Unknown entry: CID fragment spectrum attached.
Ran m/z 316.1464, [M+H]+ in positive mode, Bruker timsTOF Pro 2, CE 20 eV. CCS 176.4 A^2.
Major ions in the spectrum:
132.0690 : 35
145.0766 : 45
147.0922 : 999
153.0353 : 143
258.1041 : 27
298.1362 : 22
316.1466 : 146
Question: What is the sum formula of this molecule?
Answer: C17H18FN3O2
Question: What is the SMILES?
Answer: COc1cc(C(=O)NC(c2nccc(C)n2)C2CC2)ccc1F
